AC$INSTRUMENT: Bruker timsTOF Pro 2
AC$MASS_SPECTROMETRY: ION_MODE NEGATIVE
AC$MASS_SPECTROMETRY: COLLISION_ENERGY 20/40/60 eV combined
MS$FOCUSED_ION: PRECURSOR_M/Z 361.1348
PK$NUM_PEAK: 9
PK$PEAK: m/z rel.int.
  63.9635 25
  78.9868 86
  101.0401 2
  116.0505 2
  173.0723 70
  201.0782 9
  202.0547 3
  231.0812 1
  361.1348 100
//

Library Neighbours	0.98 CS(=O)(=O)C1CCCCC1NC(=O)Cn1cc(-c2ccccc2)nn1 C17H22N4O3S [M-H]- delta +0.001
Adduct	[M+Cl]-
Formula	C16H26N2O3S
Name	N-(3-ethylphenyl)-2-[(2-methanesulfonylethyl)(propan-2-yl)amino]acetamide
Smiles	c1ccc(NC(=O)CN(CCS(C)(=O)=O)C(C)C)cc1CC
